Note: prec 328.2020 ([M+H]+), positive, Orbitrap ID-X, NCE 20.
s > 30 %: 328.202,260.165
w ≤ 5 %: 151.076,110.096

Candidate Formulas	C19H25N3O2 (+0.1 ppm), C10H27FN7O2P (-0.2 ppm), C16H26FN3O3 (-3.4 ppm); 14 CHNOPSFCl formulas within 5 ppm
Formula	C19H25N3O2
Fragments	260.165 C16H22NO2+, 151.076 C9H11O2+
Smiles	COc1cc(CN2C3CCC2CC(n2cccn2)C3)cc(OC)c1
